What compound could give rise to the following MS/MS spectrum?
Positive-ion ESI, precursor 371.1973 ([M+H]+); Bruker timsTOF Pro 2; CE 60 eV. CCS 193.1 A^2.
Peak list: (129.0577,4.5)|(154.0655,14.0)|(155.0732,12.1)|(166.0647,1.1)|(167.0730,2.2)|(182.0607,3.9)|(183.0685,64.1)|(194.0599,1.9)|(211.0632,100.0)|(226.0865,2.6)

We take [M+H]+, so the intact neutral weighs 371.1973 - 1.0073 = 370.1900 Da.
Candidates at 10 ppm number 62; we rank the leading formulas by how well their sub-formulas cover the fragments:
C21H26N2O4 +2.1 ppm, 100%
C19H23FN6O -4.6 ppm, 100%
C16H32FO6P -5.5 ppm, 98%
C13H30N4O6S +3.8 ppm, 89%
C15H27N6O3P +4.9 ppm, 89%
Coverage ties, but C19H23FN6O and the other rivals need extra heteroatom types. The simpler C21H26N2O4 is right (+2.1 ppm; RDBE 10).
Breaking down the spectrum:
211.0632 C13H9NO2+, loss of C8H18NO2
183.0685 C12H9NO+, loss of C9H18NO3
182.0607 C12H8NO+, loss of C9H19NO3
155.0732 C11H9N+, loss of C10H18NO4
154.0655 C11H8N+, loss of C10H19NO4
What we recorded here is N-{[3-(2-hydroxyethyl)oxolan-3-yl]methyl}-2-[(2-methoxyphenyl)amino]benzamide, with formula C21H26N2O4 and SMILES COc1ccccc1Nc1ccccc1C(=O)NCC1(CCO)CCOC1.
